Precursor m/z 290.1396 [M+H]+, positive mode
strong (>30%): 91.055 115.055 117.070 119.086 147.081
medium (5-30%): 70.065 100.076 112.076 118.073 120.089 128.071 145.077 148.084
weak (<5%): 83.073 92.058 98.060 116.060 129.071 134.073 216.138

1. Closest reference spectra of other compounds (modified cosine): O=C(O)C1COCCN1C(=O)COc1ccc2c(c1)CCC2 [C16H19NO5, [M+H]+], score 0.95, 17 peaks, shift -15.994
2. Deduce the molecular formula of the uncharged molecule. C16H19NO4
3. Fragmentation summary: 147.081 C10H11O+, 119.086 C9H11+, 117.070 C9H9+
4. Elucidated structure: O=C(O)C1CCCN1C(=O)COc1ccc2c(c1)CCC2
5. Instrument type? Bruker timsTOF Pro 2
6. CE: 40 eV
7. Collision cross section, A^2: 173.3
